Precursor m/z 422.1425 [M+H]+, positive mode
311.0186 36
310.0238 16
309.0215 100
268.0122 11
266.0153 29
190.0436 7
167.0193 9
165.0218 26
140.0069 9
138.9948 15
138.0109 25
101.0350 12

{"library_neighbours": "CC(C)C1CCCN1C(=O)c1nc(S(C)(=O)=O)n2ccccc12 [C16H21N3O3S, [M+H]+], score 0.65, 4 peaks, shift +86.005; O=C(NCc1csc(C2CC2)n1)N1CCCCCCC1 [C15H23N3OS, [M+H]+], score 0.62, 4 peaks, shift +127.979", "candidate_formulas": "C19H24ClN5O2S (+3.1 ppm), C14H22ClF2N9S (-5.5 ppm), C16H21F6NO5 (+6.7 ppm), C18H28FNO5S2 (-9.7 ppm); 176 CHNOPSFCl formulas within 10 ppm", "formula": "C19H24ClN5O2S", "fragments": "309.0215 C12H10ClN4O2S+, 266.0153 C11H9ClN3OS+, 190.0436 C9H8N3S+, 101.0350 C3H5N2O2+", "rdbe": "10", "groups": "amide; imide; urea; thioether; benzene ring; aryl chloride", "smiles": "CC1CCCCC1NC(=O)NC(=O)CSc1nnc(-c2ccccc2Cl)n1C", "instrument": "Bruker timsTOF Pro 2", "collision_energy": "20/40/60 eV combined", "ccs": "206.8"}
